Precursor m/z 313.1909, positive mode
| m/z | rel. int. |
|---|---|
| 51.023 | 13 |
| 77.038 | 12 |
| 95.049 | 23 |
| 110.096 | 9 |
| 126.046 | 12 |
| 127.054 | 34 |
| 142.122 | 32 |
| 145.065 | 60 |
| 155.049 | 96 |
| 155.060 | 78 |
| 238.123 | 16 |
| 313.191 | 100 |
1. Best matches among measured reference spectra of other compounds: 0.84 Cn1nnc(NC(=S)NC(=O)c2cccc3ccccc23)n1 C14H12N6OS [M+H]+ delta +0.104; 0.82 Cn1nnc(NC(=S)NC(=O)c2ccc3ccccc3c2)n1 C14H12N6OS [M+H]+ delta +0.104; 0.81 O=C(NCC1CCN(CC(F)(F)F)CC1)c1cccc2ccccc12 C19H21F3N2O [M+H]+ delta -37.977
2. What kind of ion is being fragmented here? [M+H]+
3. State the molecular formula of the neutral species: C19H24N2O2
4. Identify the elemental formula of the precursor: C19H25N2O2+
5. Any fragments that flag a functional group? 77.038 = phenyl
6. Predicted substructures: amide, methoxy, tertiary amine, benzene ring, piperidine
7. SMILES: C(CN1CCC(NC(=O)c2ccc3ccccc3c2)CC1)OC
8. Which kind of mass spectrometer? Orbitrap ID-X, MSn scans merged into one pseudo-MS2
9. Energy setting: NCE 20/40/45/60 merged
